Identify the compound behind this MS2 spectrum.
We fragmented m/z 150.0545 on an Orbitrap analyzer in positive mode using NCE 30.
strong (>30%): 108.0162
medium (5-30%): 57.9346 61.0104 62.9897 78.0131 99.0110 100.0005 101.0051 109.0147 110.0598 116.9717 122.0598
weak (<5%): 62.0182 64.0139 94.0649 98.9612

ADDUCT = [M+H-H2O]+
FORMULA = C8H9NO3
GROUPS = carboxylic acid, pyridine
SMILES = Cc1cccn(CC(=O)O)c1=O
NAME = 2-(3-methyl-2-oxo-1,2-dihydropyridin-1-yl)acetic acid
